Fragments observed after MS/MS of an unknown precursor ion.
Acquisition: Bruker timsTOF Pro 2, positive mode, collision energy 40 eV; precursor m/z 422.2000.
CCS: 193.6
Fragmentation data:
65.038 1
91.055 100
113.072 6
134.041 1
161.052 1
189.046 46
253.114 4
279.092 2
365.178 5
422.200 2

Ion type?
[M+H]+
Monoisotopic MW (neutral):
421.1914
Which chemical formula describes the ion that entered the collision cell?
C23H25FN5O2+
Peak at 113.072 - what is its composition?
C5H9N2O+
Determine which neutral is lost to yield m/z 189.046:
C13H19N3O
Deduce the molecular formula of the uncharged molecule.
C23H24FN5O2
What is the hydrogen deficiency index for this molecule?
14
Identify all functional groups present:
amide; urea; benzene ring; piperazine; imidazole; aryl fluoride
Report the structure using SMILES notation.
CN(Cc1ccccc1)C(=O)N1CCN(C(=O)c2cncn2-c2ccc(F)cc2)CC1
